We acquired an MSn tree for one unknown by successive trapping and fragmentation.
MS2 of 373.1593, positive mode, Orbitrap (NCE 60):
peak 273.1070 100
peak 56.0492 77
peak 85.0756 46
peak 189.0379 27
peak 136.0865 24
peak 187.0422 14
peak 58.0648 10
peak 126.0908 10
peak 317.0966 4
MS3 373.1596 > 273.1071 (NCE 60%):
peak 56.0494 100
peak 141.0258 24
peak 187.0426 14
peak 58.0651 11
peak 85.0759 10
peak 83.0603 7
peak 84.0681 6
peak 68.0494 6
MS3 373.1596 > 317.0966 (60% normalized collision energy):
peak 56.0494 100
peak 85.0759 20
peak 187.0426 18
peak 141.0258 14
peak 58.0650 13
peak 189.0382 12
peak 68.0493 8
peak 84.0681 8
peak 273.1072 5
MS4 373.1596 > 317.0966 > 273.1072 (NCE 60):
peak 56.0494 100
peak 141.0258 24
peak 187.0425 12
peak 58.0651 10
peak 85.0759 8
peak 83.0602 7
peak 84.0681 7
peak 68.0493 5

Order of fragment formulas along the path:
C15H20F3N6O2+ -(C5H8O2)-> C10H12F3N6+
C15H20F3N6O2+ -(C4H8)-> C11H12F3N6O2+ -(CO2)-> C10H12F3N6+
1. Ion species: [M+H]+
2. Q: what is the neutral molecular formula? C15H19F3N6O2
3. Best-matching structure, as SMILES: CC(C)(C)OC(=O)N1CCN(c2ccc3nnc(C(F)(F)F)n3n2)CC1
